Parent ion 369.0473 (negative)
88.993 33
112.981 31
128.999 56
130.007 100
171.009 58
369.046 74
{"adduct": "[M-H]-", "candidate_formulas": "C19H12ClF5 (-0.5 ppm), C12H15ClN8S2 (-1.0 ppm), C17H14N4O2S2 (-3.4 ppm), C9H16ClFN8OS2 (-4.1 ppm); 92 CHNOPSFCl formulas within 5 ppm", "formula": "C17H14N4O2S2", "fragments": "171.009 C5H5N3O2S-; 130.007 C3H4N3OS-; 112.981 C3HN2OS-", "smiles": "NC(=O)CSc1nnc(CN2c3ccccc3Sc3ccccc32)o1", "instrument": "Orbitrap ID-X", "collision_energy": "NCE 20%"}
